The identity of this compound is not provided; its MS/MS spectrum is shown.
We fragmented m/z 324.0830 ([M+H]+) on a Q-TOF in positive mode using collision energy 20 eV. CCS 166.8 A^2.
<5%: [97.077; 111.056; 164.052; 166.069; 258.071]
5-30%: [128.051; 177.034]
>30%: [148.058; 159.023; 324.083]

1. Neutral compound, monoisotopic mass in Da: 323.0751
2. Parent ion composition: C11H16F2N3O4S+
3. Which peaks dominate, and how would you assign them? 258.071 C10H13FN3O2S+; 159.023 C5H7N2O2S+; 148.058 C6H8F2NO+
4. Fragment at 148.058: C6H8F2NO+
5. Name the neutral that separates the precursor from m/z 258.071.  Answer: CH3FO2
6. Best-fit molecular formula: C11H15F2N3O4S
7. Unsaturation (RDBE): 5
8. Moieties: carboxylic acid, sulfonamide, piperidine, pyrazole
9. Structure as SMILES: Cc1n[nH]c(C)c1S(=O)(=O)N1CCC(C(=O)O)C(F)(F)C1
10. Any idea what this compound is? 1-[(3,5-dimethyl-1H-pyrazol-4-yl)sulfonyl]-3,3-difluoropiperidine-4-carboxylic acid
